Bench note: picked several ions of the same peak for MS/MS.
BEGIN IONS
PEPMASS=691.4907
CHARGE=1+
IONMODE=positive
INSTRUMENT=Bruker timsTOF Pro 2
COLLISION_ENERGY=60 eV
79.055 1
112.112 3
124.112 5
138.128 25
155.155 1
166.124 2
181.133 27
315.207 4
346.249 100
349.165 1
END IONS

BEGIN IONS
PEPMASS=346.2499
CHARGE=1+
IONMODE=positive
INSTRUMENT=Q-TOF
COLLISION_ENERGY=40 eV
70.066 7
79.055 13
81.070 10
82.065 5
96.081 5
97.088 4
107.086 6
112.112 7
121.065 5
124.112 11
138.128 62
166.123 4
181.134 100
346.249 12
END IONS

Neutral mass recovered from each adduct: 345.2417 from 691.4907 as [2M+H]+, 345.2426 from 346.2499 as [M+H]+.
formula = C20H31N3O2
fragments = from the [M+H]+ precursor, 181.134 C10H17N2O+; 138.128 C9H16N+; 124.112 C8H14N+; 81.070 C6H9+; 79.055 C6H7+
name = 3-[3-(4-methoxyphenyl)propyl]-1-{9-methyl-9-azabicyclo[3.3.1]nonan-3-yl}urea
smiles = COc1ccc(CCCNC(=O)NC2CC3CCCC(C2)N3C)cc1
